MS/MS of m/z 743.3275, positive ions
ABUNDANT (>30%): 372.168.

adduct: [2M+H]+
formula: C18H21N5O4
instrument: Bruker timsTOF Pro 2
collision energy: 20 eV
ccs: 268.2
